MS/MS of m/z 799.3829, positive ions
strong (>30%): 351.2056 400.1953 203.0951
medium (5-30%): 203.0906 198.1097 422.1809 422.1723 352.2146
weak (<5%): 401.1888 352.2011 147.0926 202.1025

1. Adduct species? [2M+H]+
2. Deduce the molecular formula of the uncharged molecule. C21H23F2N5O
3. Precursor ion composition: C42H47F4N10O2+
4. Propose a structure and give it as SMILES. Cc1nn(C)c(C)c1-c1cc(C(=O)N2CCCC2Cc2cc(F)ccc2F)[nH]n1
5. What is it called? 5-{2-[(2,5-difluorophenyl)methyl]pyrrolidine-1-carbonyl}-1',3',5'-trimethyl-1H,1'H-3,4'-bipyrazole
6. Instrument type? Bruker timsTOF Pro 2
7. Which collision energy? 60 eV
8. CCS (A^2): 282.9
